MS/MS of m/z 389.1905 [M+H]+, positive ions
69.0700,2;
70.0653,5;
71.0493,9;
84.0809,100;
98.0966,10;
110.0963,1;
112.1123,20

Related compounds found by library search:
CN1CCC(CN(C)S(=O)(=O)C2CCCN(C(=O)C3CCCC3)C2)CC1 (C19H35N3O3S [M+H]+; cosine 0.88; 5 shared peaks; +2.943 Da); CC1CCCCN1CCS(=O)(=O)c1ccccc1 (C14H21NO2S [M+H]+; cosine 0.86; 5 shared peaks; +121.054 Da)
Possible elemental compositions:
C11H29N6O7P (-0.8 ppm), C14H34ClN4O2PS (+0.9 ppm), C21H28N2O3S (+3.0 ppm), C12H28N4O10 (+6.9 ppm); 94 CHNOPSFCl formulas within 10 ppm
State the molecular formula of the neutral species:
C21H28N2O3S
Assign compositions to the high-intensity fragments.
112.1123 C7H14N+; 98.0966 C6H12N+; 84.0809 C5H10N+
Anything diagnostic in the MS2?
84.0809 = tetrahydropyridinium (piperidine type)
Report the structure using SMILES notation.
c1cc(OCc2csc(C3CCCO3)n2)ccc1OCCN1CCCCC1
MS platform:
Bruker timsTOF Pro 2
Collision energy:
60 eV
Collision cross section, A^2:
190.0
